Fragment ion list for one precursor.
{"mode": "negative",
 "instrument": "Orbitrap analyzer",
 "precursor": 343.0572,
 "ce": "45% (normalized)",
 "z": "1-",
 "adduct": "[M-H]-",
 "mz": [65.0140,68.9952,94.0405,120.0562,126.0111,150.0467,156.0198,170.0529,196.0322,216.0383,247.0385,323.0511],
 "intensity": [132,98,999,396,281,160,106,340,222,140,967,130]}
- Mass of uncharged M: 344.0652
- Which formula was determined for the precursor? C14H11ClF3N4O-
- What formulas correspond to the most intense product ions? 323.0511 C14H10ClF2N4O-; 247.0385 C11H8ClN4O-; 170.0529 C7H6F2N3-; 150.0467 C7H5FN3-; 120.0562 C6H6N3-; 94.0405 C4H4N3-; 68.9952 CF3-; 65.0140 C3HN2-
- m/z 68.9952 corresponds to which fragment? CF3-
- Candidate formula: C14H12ClF3N4O
- Functional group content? amide; aniline nitrogen; benzene ring; pyrazole; trifluoromethyl; aryl chloride
- Translate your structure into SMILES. O=C(Nc1ccc(Cl)cc1)c1cnn2c1NCCC2C(F)(F)F
- Which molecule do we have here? N-(4-chlorophenyl)-7-(trifluoromethyl)-4H,5H,6H,7H-pyrazolo[1,5-a]pyrimidine-3-carboxamide
